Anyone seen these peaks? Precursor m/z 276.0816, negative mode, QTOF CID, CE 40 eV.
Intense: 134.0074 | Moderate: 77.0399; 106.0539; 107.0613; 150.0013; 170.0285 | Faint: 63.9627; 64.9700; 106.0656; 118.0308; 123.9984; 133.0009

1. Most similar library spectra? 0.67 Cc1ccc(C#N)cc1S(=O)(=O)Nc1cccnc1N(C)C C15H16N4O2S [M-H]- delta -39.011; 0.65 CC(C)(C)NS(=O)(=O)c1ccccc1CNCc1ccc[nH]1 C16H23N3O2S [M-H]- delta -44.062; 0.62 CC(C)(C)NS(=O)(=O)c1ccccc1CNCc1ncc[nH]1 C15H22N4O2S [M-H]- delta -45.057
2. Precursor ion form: [M-H]-
3. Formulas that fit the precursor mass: C13H15N3O2S (+1.4 ppm), C8H16ClN7S (+4.5 ppm), C11H20NO3PS (-4.6 ppm); 30 CHNOPSFCl formulas within 10 ppm
4. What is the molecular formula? C13H15N3O2S
5. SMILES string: c1cccc(S(=O)(=O)Nc2cnccc2C)c1CN
